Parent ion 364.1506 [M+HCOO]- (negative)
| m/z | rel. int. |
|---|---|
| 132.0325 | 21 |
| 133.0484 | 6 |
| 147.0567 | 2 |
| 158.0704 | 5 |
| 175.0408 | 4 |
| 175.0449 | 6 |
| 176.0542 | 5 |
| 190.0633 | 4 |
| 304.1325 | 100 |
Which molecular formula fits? C16H21N3O4
Fragment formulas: 304.1325 C15H18N3O4-; 158.0704 C9H8N3-; 132.0325 C7H4N2O-
Detected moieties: amide, alcohol, methoxy, pyridine, pyrazole
2D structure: COc1cccn2ncc(C(=O)NCCC3(O)CCCOC3)c12
Instrument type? Bruker timsTOF Pro 2
Energy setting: 40 eV
Collision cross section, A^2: 186.1
